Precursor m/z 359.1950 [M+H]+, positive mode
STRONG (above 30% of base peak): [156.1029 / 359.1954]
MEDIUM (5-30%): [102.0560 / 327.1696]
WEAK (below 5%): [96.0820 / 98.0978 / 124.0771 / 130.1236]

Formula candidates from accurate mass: C13H31FN4O2S2 (+1.3 ppm), C18H25F3N2O2 (+2.5 ppm), C20H26N2O4 (-4.3 ppm), C21H22N6 (-8.0 ppm), C17H33ClF2OS (-8.8 ppm); 54 CHNOPSFCl formulas within 10 ppm. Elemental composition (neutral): C18H25F3N2O2. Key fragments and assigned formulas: 327.1696 C17H22F3N2O+; 156.1029 C8H14NO2+; 98.0978 C6H12N+. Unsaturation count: 6. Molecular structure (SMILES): COC1CCCN(C(=O)NCC(Cc2ccccc2)C(F)(F)F)CC1. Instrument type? Bruker timsTOF Pro 2. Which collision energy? 20 eV. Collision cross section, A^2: 175.1.
